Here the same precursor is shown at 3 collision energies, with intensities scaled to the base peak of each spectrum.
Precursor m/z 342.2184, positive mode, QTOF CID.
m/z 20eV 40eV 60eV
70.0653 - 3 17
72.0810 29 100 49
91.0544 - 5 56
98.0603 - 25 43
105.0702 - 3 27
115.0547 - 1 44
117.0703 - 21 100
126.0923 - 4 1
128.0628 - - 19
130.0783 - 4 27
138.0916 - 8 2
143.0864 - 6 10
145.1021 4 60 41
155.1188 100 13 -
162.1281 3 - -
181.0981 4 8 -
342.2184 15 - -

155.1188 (C8H15N2O+) dominates at low energy and 117.0703 (C9H9+) at high energy.
Adduct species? [M+H]+. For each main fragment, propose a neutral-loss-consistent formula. 155.1188 C8H15N2O+, 145.1021 C11H13+, 130.0783 C10H10+, 128.0628 C10H8+, 117.0703 C9H9+, 115.0547 C9H7+, 105.0702 C8H9+, 98.0603 C5H8NO+. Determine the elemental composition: C20H27N3O2. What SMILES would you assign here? O=C(NCCC1Cc2ccccc2C1)NCC1CC(=O)N(C2CC2)C1.
